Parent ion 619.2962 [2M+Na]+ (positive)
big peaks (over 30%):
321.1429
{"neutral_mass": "298.1529", "formula": "C14H22N2O5", "rdbe": "5", "instrument": "Bruker timsTOF Pro 2", "collision_energy": "40 eV", "ccs": "232.3"}
